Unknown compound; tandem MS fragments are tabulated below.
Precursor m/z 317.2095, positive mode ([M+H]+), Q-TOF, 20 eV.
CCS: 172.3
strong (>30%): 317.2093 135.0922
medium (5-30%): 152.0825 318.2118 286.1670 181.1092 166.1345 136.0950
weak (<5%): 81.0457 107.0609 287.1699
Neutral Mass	316.2012
Neutral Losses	CH5N (methylamine) to 286.1670
Formula	C16H24N6O
Rdbe	8
Smiles	CN(Cc1ccnn1CC1CC1)CC1OCCC1c1ncn[nH]1
